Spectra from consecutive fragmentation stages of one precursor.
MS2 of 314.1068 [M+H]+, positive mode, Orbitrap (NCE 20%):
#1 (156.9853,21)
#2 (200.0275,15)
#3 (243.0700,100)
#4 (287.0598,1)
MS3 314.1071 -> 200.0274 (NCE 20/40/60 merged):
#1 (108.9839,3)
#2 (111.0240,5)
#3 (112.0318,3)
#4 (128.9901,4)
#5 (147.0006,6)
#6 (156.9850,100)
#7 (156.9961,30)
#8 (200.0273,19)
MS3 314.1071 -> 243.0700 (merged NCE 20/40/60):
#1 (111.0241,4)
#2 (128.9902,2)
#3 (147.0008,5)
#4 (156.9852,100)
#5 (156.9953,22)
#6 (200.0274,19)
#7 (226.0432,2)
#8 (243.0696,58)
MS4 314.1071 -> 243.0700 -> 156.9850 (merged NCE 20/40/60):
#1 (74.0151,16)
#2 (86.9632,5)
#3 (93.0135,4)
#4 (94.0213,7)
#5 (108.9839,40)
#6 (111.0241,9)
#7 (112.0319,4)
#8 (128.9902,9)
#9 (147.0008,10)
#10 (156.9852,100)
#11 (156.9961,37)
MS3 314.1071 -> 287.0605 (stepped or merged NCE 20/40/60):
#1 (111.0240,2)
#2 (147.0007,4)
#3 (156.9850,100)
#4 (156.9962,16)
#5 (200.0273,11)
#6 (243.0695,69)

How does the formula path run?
C14H18ClFN3O2+ -(C5H10N2O)-> C9H8ClFNO+
C14H18ClFN3O2+ -(C3H5NO)-> C11H13ClFN2O+ -(C4H10N2)-> C7H3ClFO+
Q: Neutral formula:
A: C14H17ClFN3O2
Q: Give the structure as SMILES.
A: C1CN(C(=O)NCC)CCN1C(=O)c1cc(Cl)ccc1F
